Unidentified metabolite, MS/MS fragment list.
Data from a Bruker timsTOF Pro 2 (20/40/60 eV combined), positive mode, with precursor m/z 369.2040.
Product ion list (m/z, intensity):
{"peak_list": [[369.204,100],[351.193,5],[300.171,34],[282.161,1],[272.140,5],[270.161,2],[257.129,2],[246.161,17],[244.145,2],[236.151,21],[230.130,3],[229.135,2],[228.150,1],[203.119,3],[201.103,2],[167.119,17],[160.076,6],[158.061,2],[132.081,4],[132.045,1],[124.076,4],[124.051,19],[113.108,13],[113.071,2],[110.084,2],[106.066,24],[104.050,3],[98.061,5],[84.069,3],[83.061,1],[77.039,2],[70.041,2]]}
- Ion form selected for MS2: [M+H]+
- Ion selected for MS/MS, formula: C19H25N6O2+
- Going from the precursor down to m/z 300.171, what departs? C2H3N3
- Composition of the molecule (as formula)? C19H24N6O2
- Degrees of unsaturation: 11
- Suggested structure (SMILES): c1cccc(N2CCC(N3CCN(C(=O)CCn4cncn4)CC3)C2=O)c1
